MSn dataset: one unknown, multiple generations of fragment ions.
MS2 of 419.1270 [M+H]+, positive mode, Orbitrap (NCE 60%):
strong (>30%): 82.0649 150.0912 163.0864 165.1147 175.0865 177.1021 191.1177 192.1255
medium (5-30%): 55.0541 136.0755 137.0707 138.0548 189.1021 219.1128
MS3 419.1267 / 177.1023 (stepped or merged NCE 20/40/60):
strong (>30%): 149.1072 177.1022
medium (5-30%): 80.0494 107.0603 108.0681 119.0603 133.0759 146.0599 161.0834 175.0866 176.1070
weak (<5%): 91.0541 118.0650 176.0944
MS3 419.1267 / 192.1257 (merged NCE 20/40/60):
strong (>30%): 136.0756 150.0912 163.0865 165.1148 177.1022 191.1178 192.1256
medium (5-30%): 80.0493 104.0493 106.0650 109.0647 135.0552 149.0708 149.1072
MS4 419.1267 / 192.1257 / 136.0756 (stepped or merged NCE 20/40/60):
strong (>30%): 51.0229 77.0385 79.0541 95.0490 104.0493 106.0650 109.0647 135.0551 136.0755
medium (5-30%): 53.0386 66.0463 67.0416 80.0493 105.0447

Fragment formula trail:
C20H23N2O6S+, minus C10H10O5S gives C10H13N2O+
C20H23N2O6S+, minus C9H7O5S gives C11H16N2O+, minus C3H6N gives C8H10NO+
Formula: C20H22N2O6S
Smiles: COc1cc(NS(=O)(=O)c2ccc3c(c2)OCCO3)ccc1N1CCCCC1=O
